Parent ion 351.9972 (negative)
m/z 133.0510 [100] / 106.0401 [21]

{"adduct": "[M+Cl]-", "formula": "C13H12BrN5", "groups": "benzene ring, aryl bromide", "smiles": "Cc1nnc2ccc(NCc3ccc(Br)cc3)nn12", "instrument": "Orbitrap ID-X", "collision_energy": "NCE 60"}
